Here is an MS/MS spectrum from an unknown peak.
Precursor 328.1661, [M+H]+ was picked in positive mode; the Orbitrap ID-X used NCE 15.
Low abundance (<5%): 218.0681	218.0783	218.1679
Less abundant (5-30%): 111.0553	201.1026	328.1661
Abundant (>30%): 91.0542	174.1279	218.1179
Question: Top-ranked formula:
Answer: C18H21N3O3
Question: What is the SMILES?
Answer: Cc1nccc(OC2CCCN(C(=O)OCc3ccccc3)C2)n1
